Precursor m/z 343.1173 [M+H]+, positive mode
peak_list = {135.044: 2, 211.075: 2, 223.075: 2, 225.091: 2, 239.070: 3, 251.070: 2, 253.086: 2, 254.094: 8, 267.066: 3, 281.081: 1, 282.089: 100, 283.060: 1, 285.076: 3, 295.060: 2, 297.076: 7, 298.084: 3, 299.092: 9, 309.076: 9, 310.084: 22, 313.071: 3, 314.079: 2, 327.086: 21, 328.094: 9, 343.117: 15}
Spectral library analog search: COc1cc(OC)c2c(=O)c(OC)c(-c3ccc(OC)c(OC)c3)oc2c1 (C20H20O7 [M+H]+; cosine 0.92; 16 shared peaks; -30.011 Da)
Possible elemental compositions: C15H22F4S2 (+0.3 ppm), C19H18O6 (-0.9 ppm), C10H20FN4O6P (-1.2 ppm), C12H18N6O4S (-2.9 ppm), C13H24Cl2N2O4 (-3.8 ppm); 42 CHNOPSFCl formulas within 5 ppm
Top-ranked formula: C19H18O6
Which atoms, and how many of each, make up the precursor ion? C19H19O6+
What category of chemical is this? Flavonoids
Predicted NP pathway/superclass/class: Shikimates and Phenylpropanoids; Flavonoids
SMILES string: COc1ccc(-c2oc3cc(OC)cc(OC)c3c(=O)c2OC)cc1
Common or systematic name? Tetramethylkaempferol
MS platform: Orbitrap ID-X
CE: NCE 45
